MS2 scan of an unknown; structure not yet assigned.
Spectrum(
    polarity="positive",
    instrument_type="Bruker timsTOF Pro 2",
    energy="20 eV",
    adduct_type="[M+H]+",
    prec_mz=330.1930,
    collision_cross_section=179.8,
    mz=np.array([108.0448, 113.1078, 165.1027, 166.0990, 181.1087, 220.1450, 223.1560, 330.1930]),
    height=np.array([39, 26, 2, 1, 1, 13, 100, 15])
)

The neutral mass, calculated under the [M+H]+ assumption, is 330.1930 - 1.0073 = 329.1857 Da.
26 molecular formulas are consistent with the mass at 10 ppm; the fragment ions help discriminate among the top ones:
C17H23N5O2 +1.7 ppm, 100%
C14H24FN5O3 -1.8 ppm, 100%
C12H24ClN9 +4.3 ppm, 100%
No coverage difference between C17H23N5O2 and C12H24ClN9 was observed; formula = C17H23N5O2 (+1.7 ppm, RDBE 9).
Peak-by-peak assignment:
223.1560 C11H19N4O+, loss of C6H5NO
220.1450 C12H18N3O+, loss of C5H6N2O
113.1078 C6H13N2+, loss of C11H11N3O2
108.0448 C6H6NO+, loss of C11H18N4O
Annotated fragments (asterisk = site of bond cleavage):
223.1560 *N1CCCN(Cc2noc(C3CC3)n2)CC1
220.1450 *CN1CCCN(C(=O)c2cc[nH]c2C)CC1
113.1078 *CN1CCCN(*)CC1
108.0448 *C(=O)c1cc[nH]c1C
Output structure n1c(CN2CCCN(C(=O)c3cc[nH]c3C)CC2)noc1C1CC1, formula C17H23N5O2.
